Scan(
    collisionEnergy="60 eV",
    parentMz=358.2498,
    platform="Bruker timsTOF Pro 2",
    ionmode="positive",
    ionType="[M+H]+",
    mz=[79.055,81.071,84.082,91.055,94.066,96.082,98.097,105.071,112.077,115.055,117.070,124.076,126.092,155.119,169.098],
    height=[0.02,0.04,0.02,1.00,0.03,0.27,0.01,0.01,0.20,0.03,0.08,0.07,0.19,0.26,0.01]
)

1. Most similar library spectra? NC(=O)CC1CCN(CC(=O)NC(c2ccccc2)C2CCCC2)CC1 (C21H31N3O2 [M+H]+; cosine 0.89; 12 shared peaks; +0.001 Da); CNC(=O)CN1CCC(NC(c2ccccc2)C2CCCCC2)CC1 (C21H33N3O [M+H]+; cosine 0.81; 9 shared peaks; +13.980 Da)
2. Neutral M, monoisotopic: 357.2416
3. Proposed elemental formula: C21H31N3O2
4. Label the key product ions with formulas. 155.119 C8H15N2O+, 126.092 C7H12NO+, 124.076 C7H10NO+, 117.070 C9H9+, 112.077 C6H10NO+, 96.082 C6H10N+, 91.055 C7H7+, 81.071 C6H9+
5. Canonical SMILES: CNC(=O)C1CCN(CC(=O)NC(c2ccccc2)C2CCCC2)CC1
